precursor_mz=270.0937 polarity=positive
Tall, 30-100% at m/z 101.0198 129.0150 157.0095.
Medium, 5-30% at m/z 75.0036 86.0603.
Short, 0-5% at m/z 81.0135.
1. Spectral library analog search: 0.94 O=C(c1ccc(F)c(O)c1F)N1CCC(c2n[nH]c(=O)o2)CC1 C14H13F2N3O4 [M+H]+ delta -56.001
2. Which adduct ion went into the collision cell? [M+H-CH3OH]+
3. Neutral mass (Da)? 301.1126
4. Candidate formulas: C14H17F2NO4 (+0.2 ppm), C15H18F3NS (+4.8 ppm), C12H14F3N5O (-8.0 ppm); 37 CHNOPSFCl formulas within 10 ppm
5. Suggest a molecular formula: C14H17F2NO4
6. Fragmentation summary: 157.0095 C7H3F2O2+; 129.0150 C6H3F2O+; 101.0198 C5H3F2+; 86.0603 C4H8NO+
7. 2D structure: COCCC1COCCN1C(=O)c1ccc(O)c(F)c1F
8. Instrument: Bruker timsTOF Pro 2
9. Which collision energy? 60 eV
10. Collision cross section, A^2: 151.7
